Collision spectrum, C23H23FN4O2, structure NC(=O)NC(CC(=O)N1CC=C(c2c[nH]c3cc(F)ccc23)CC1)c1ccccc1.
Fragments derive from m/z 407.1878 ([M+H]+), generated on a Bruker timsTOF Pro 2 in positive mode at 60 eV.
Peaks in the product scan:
{215.099, 14}[C13H12FN2+] {214.066, 9}[C13H9FNO+] {200.087, 51}[C13H11FN+] {200.075, 6}[C12H9FN2+] {198.072, 27}[C13H9FN+] {187.079, 63}[C12H10FN+] {186.071, 83}[C12H9FN+] {185.064, 100}[C12H8FN+] {183.061, 7}[C13H8F+] {180.080, 9}[C13H10N+] {174.071, 7}[C11H9FN+] {172.056, 15}[C11H7FN+] {148.056, 17} {135.048, 25}[C8H6FN+] {106.066, 48}[C7H8N+] {79.054, 7}[C6H7+]
Ion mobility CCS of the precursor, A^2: 205.6
